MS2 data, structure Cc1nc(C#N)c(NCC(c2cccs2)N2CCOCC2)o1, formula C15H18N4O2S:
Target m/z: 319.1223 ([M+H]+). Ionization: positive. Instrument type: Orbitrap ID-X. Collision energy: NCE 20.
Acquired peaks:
mass = np.array([88.076, 136.021, 148.021, 163.032, 191.027, 232.054, 319.122])
y = np.array([42, 8, 6, 37, 100, 4, 2])
assignment = ["C4H10NO+", "C7H6NS+", "C8H6NS+", "C8H7N2S+", "", "C11H10N3OS+", "C15H19N4O2S+"]
